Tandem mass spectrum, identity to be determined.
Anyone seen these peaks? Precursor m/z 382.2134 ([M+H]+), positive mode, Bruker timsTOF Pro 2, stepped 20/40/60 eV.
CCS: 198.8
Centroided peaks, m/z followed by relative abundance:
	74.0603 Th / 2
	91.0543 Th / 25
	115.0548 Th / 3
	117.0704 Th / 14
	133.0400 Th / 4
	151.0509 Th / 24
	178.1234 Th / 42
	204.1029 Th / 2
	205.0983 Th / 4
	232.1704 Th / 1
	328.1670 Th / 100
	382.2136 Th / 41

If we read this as [M+H]+, the neutral should be 382.2134 - 1.0073 = 381.2061 Da.
Q: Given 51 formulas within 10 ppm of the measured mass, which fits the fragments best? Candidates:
C15H27N9OS +0.5 ppm, 88%
C13H29FN7O3P +2.0 ppm, 80%
C22H27N3O3 +2.3 ppm, 100%
C12H25F2N9O3 +3.4 ppm, 77%
Fragment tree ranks C22H27N3O3 first (+2.3 ppm, RDBE 11).
Main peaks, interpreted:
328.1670 C18H22N3O3+, loss of C4H6
178.1234 C11H16NO+, loss of C11H12N2O2
151.0509 C7H7N2O2+, loss of C15H21NO
117.0704 C9H9+, loss of C13H19N3O3
91.0543 C7H7+, loss of C15H21N3O3; benzyl/tropylium
Bond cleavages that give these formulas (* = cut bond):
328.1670 *Oc1cc(CNC(=O)N2CCOC(Cc3ccccc3)C2)ccn1
178.1234 *N1CCOC(Cc2ccccc2)C1
151.0509 *Oc1cc(CNC(*)=O)ccn1
117.0704 *CC(*)Cc1ccccc1
Identified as O=C(NCc1ccnc(OCC2CC2)c1)N1CCOC(Cc2ccccc2)C1 (molecular formula C22H27N3O3).
